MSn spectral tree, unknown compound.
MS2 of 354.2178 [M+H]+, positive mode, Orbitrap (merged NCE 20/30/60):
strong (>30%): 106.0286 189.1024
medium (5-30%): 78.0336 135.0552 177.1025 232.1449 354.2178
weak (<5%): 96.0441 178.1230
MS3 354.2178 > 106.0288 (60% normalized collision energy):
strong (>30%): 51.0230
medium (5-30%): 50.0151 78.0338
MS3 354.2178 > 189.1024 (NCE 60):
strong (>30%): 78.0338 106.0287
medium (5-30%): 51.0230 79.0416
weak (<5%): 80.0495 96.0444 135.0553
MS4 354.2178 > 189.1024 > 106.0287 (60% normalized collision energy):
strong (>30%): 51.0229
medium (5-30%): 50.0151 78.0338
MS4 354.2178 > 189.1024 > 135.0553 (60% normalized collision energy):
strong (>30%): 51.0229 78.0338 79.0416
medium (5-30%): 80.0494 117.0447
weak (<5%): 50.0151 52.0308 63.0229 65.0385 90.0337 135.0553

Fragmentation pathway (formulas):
C21H28N3O2+ -(C15H24N2O)-> C6H4NO+
C21H28N3O2+ -(C10H15NO)-> C11H13N2O+ -(C5H9N)-> C6H4NO+
C21H28N3O2+ -(C10H15NO)-> C11H13N2O+ -(C4H6)-> C7H7N2O+
{"formula": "C21H27N3O2", "smiles": "Cc1ccc(C)c(OCCNC2CCN(C(=O)c3ccncc3)CC2)c1"}
